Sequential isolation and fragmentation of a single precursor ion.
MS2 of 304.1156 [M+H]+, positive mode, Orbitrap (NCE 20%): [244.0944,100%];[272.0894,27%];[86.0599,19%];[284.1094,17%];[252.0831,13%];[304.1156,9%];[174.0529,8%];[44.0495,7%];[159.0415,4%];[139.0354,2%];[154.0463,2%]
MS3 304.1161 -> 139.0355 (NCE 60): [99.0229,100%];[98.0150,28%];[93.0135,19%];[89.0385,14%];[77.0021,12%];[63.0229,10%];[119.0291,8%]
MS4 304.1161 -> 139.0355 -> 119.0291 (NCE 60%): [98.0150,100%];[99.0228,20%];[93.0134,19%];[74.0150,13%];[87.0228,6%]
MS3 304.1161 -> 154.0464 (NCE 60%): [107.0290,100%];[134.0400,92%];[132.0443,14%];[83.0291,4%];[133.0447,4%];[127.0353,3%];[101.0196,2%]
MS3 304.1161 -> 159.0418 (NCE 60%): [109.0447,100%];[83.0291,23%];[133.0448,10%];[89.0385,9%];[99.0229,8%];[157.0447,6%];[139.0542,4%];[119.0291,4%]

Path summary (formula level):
C14H17F3NO3+ -(C6H12FNO3)-> C8H5F2+ -(FH)-> C8H4F+
C14H17F3NO3+ -(C6H11NO3)-> C8H6F3+
FORMULA	C14H16F3NO3
SMILES	COC(C(=O)NC1CC(O)C1)c1ccccc1C(F)(F)F
